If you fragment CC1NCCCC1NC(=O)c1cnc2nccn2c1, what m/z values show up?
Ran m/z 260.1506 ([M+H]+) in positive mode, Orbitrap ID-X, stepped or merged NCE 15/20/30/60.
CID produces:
260.150 100 C13H18N5O+
98.096 35 C6H12N+
70.065 22 C4H8N+
146.035 16 C7H4N3O+
243.124 15 C13H15N4O+
118.040 6 C6H4N3+
163.061 6 C7H7N4O+
56.049 5 C3H6N+
136.050 5
81.070 4 C6H9+
69.070 4 C5H9+
79.054 3 C6H7+
121.064 3
148.050 3 C7H6N3O+
120.055 2 C6H6N3+
